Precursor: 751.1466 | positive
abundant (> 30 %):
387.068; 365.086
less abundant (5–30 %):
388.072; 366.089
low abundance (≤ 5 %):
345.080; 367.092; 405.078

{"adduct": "[2M+Na]+", "formula": "C16H11F3N4O3", "rdbe": "12", "instrument": "Bruker timsTOF Pro 2", "collision_energy": "40 eV", "ccs": "243.5"}
